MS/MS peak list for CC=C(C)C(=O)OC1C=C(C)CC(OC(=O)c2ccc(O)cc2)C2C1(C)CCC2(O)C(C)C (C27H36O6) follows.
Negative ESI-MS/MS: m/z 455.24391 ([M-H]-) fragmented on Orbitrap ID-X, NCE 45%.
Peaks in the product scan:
<5%	108.02175,95.01389
5-30%	217.15924,92.02678
>30%	355.18934,137.02448,136.01671,99.04520,93.03458
